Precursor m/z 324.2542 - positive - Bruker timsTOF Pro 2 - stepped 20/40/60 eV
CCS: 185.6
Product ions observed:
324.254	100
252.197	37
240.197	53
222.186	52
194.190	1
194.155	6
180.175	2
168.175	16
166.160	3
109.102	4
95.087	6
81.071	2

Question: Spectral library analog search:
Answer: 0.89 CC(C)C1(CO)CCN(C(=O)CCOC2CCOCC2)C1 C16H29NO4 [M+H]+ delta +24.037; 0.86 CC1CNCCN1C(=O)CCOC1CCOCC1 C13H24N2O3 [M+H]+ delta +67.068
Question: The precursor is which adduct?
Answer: [M+H]+
Question: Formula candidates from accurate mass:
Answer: C12H33N7OS (+0.6 ppm), C16H34FNO4 (-0.8 ppm), C19H33NO3 (+2.7 ppm), C17H35F2NS (+3.4 ppm); 9 CHNOPSFCl formulas within 10 ppm
Question: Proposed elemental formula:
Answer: C19H33NO3
Question: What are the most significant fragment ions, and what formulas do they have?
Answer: 252.197 C15H26NO2+; 240.197 C14H26NO2+; 222.186 C14H24NO+; 194.155 C12H20NO+; 168.175 C11H22N+
Question: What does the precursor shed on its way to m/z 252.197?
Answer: C4H8O
Question: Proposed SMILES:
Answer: O=C(CCOC1CCOCC1)N1CCCC2(CCCCCC2)C1
